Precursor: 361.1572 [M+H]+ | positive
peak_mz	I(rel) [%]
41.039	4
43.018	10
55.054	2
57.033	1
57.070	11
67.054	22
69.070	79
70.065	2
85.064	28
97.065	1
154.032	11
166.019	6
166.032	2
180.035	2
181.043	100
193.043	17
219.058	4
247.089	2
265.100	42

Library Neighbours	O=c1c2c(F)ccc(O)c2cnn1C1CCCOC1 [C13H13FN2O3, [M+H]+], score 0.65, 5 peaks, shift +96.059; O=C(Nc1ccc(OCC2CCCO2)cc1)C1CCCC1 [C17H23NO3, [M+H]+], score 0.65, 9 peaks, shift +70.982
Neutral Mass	360.1508
Candidate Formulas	C17H26FO5P (-0.7 ppm), C17H26F2N2S2 (-1.7 ppm), C19H24N2O3S (-2.3 ppm), C12H29N2O6PS (+4.2 ppm); 46 CHNOPSFCl formulas within 5 ppm
Formula	C19H24N2O3S
Rdbe	9
Smiles	COc1ccc2sc(N(CC3CCCO3)C(=O)C3CCCC3)nc2c1
Instrument	Orbitrap ID-X
Collision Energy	60% (normalized)
